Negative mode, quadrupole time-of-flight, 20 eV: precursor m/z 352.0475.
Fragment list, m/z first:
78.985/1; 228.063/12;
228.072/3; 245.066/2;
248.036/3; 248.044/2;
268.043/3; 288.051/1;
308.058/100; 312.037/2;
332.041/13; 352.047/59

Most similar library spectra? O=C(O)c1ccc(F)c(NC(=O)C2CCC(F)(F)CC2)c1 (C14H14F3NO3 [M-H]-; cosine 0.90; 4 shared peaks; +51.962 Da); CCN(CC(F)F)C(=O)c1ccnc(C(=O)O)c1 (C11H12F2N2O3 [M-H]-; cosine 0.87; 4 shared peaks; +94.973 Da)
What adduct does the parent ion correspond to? [M-H]-
Formula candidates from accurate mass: C13H14F3NO5S (+0.8 ppm), C9H14ClFN7O3P (-5.8 ppm), C10H14Cl2FN7O2 (-6.3 ppm), C13H9F2N5O5 (-6.8 ppm), C11H18Cl2N5O2P (-7.8 ppm); 118 CHNOPSFCl formulas within 10 ppm
Proposed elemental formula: C13H14F3NO5S
Functional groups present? carboxylic acid, amide, sulfone, benzene ring, trifluoromethyl
Suggested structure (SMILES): C(F)(F)(F)C(C)CC(=O)Nc1cc(C(=O)O)cc(S(C)(=O)=O)c1
